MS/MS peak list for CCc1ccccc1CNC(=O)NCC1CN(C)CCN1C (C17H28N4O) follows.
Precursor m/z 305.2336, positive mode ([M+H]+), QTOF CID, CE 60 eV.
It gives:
> 170.130(170) (C8H16N3O+)
> 127.124(137) (C7H15N2+)
> 119.087(459) (C9H11+)
> 117.071(350) (C9H9+)
> 115.056(143) (C9H7+)
> 113.072(123) (C5H9N2O+)
> 112.101(673) (C6H12N2+)
> 103.055(120) (C8H7+)
> 97.077(509) (C5H9N2+)
> 96.081(172) (C6H10N+)
> 91.055(784) (C7H7+)
> 84.081(999) (C5H10N+)
> 82.065(732) (C5H8N+)
> 77.039(196) (C6H5+)
> 72.081(145) (C4H10N+)
> 70.066(480) (C4H8N+)
